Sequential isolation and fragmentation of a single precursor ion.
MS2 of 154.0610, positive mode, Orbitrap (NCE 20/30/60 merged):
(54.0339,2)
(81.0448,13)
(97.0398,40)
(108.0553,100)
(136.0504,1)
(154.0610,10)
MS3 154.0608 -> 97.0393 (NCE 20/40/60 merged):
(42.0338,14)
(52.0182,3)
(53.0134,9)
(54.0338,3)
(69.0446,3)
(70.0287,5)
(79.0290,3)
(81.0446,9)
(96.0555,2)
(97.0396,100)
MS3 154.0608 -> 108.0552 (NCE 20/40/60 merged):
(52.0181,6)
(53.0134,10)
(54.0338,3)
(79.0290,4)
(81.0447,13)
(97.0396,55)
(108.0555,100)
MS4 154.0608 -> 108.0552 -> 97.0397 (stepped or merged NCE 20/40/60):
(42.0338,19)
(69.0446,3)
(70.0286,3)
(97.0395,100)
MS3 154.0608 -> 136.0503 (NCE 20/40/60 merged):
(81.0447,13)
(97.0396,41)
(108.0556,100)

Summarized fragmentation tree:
C6H8N3O2+ -(C2H3NO)-> C4H5N2O+
C6H8N3O2+ -(CH2O2)-> C5H6N3+
C6H8N3O2+ -(H2O)-> C6H6N3O+
Q: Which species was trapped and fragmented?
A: [M+H]+
Q: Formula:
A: C6H7N3O2
Q: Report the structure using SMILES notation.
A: O=C(O)CNc1ncccn1
